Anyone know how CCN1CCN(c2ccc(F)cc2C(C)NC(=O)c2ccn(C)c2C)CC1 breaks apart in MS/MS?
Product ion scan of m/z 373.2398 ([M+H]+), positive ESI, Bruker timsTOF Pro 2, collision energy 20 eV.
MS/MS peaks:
             Ion m/z  RelativeIntensity %
             373.241                  100
             235.161                   92
             122.061                   57
             209.145                   12
             165.102                    4
             178.103                    3
             278.167                    3
              84.081                    2
             206.122                    2
Collision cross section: 190.7
